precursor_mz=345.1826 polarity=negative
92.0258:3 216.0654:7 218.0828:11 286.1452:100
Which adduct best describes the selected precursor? [M-H]-
Monoisotopic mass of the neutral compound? 346.1893
Formula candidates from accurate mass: C19H26N2O4 (+1.8 ppm), C14H26F4N2O3 (+5.5 ppm), C9H25ClF2N10 (-6.2 ppm), C9H28Cl2N10 (+6.7 ppm), C18H29F2O2P (+7.4 ppm); 38 CHNOPSFCl formulas within 10 ppm
Write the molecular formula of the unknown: C19H26N2O4
Fragment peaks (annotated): 286.1452 C17H20NO3-; 218.0828 C12H12NO3-; 216.0654 C12H10NO3-
SMILES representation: NC(=O)CC1(O)CCCN(C(=O)c2cccc(OC3CCCC3)c2)C1
Which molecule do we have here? 2-{1-[3-(cyclopentyloxy)benzoyl]-3-hydroxypiperidin-3-yl}acetamide
MS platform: Bruker timsTOF Pro 2
Collision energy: stepped 20/40/60 eV
CCS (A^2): 183.3
